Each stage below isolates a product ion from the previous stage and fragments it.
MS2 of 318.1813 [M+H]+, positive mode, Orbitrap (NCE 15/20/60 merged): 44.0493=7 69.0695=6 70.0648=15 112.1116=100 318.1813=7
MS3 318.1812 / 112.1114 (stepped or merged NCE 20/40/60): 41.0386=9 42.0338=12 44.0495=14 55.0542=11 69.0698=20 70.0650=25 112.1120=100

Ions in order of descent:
C17H24N3O3+, minus C10H10N2O3 gives C7H14N+
Give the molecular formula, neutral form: C17H23N3O3
Propose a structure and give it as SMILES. COc1ccc(-c2noc(CN3CCC(C)CC3)n2)cc1OC
